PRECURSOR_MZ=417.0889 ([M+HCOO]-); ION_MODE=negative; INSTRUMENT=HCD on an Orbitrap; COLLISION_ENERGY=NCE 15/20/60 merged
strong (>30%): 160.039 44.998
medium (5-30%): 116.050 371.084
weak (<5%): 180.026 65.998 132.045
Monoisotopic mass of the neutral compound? 372.0922
Peak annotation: 371.084 C19H13F2N2O4-, 160.039 C9H6NO2-, 116.050 C8H6N-, 44.998 CHO2-
Determine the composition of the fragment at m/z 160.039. C9H6NO2-
Which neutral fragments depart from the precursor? CH2O2 (formic acid from the adduct) to 371.084
What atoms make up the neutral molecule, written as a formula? C19H14F2N2O4
Q: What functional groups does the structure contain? ester, amide, benzene ring, aryl fluoride
Molecular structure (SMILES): O=C(CNC(=O)c1ccccc1)OCc1cc(-c2ccc(F)cc2F)on1
